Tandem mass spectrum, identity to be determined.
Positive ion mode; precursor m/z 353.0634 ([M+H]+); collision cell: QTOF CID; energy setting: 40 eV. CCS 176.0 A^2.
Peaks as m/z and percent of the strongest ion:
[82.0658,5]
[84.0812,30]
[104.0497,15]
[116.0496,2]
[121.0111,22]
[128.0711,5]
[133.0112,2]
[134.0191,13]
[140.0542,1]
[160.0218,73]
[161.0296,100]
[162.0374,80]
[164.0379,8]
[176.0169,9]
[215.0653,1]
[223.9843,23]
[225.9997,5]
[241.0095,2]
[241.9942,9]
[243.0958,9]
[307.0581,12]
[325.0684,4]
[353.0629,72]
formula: C15H16N2O4S2
groups: carboxylic acid, sulfonamide, benzene ring, piperidine, thiazole
smiles: O=C(O)C1CCCCN1S(=O)(=O)c1csc(-c2ccccc2)n1
